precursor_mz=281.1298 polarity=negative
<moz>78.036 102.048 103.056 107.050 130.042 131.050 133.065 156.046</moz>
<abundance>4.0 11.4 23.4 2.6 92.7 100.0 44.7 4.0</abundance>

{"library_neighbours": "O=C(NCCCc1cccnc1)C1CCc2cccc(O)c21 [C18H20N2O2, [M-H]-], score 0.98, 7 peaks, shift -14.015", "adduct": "[M-H]-", "neutral_mass": "282.1368", "formula": "C17H18N2O2", "precursor_ion": "C17H17N2O2-", "smiles": "CC(NC(=O)C1CCc2cccc(O)c21)c1ccncc1", "name": "7-hydroxy-N-[(1R)-1-(pyridin-4-yl)ethyl]-2,3-dihydro-1H-indene-1-carboxamide", "instrument": "Bruker timsTOF Pro 2", "collision_energy": "60 eV", "ccs": "166.1"}
